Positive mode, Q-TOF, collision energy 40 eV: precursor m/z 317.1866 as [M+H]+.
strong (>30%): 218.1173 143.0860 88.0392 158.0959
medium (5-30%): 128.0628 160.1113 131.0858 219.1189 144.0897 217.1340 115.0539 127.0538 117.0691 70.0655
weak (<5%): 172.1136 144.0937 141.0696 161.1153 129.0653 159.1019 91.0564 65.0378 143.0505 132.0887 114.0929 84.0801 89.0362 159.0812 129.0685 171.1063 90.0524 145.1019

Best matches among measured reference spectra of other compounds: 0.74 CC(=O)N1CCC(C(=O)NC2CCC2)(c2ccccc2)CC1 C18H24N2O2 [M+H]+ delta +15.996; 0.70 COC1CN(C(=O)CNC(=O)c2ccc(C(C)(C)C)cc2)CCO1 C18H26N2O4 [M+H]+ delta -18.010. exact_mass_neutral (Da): 316.1787. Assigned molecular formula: C18H24N2O3. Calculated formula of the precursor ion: C18H25N2O3+. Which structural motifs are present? amide, benzene ring, piperidine. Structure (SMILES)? NC(=O)C1(c2ccccc2)CCN(C(=O)COCC2CC2)CC1.
